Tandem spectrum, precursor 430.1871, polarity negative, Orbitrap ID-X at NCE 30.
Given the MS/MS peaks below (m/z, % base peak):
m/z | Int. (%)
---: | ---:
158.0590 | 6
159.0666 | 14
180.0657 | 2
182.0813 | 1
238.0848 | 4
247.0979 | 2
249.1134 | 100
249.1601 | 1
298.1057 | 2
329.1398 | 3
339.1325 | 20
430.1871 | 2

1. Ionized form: [M-H]-
2. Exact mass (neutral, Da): 431.1957
3. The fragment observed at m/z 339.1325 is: C17H17N5O3-
4. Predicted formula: C24H25N5O3
5. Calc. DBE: 15
6. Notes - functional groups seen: amide; methoxy; benzene ring; pyrimidine
7. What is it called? 2-{4-BENZYL-5-METHYL-7-OXO-2-PHENYL-4H,7H-[1,2,4]TRIAZOLO[1,5-A]PYRIMIDIN-6-YL}-N-(2-METHOXYETHYL)ACETAMIDE
8. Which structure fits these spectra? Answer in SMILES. COCCNC(=O)Cc1c(C)n(Cc2ccccc2)c2nc(-c3ccccc3)nn2c1=O
